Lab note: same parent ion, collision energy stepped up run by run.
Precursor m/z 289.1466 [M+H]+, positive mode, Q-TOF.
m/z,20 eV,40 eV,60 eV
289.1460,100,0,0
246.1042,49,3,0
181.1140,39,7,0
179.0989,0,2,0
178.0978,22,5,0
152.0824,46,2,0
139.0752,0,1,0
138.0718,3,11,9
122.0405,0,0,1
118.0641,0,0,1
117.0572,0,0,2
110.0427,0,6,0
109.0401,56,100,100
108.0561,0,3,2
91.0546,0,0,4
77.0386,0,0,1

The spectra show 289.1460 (C15H18FN4O+) as the strongest signal at low energy, with 109.0401 (C5H5N2O+) taking its place at high energy.
1. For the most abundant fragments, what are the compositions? 246.1042 C13H13FN3O+; 181.1140 C10H14FN2+; 178.0978 C9H12N3O+; 152.0824 C7H10N3O+; 138.0718 C8H9FN+; 109.0401 C5H5N2O+
2. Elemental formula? C15H17FN4O
3. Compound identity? 1-(2-fluorophenyl)-4-(3-methyl-1H-pyrazole-5-carbonyl)piperazine
4. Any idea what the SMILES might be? Cc1cc(C(=O)N2CCN(c3ccccc3F)CC2)[nH]n1
